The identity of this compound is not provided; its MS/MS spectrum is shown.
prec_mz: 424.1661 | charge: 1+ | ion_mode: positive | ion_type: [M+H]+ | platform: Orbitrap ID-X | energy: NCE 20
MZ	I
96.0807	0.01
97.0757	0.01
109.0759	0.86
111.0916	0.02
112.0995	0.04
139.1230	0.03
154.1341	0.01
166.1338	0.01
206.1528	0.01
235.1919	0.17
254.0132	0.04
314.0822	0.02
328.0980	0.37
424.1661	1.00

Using [M+H]+, the arithmetic 424.1661 - 1.0073 gives 423.1588 Da for M.
Mass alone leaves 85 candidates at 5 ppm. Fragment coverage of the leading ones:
C18H23ClFN7O2 +0.6 ppm, 100%
C19H27ClN5O2P -0.6 ppm, 100%
C20H27Cl2N5O -1.0 ppm, 100%
Tied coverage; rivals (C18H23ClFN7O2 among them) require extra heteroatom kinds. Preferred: C20H27Cl2N5O, -1.0 ppm, RDBE 9.
Fragment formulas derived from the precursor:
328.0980 C15H20Cl2N3O+, loss of C5H8N2
254.0132 C12H10Cl2NO+, loss of C8H18N4
235.1919 C13H23N4+, loss of C7H5Cl2NO
112.0995 C6H12N2+, loss of C14H16Cl2N3O
109.0759 C6H9N2+, loss of C14H19Cl2N3O
Substructure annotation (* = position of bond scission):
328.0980 *CN1CCCN(C(C)C(=O)Nc2cccc(Cl)c2Cl)CC1
235.1919 *C(C)N1CCCN(Cc2nccn2CC)CC1
112.0995 *CN1CCCN(*)CC1
109.0759 *Cc1nccn1CC
Spectrum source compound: CCn1ccnc1CN1CCCN(C(C)C(=O)Nc2cccc(Cl)c2Cl)CC1, C20H27Cl2N5O.
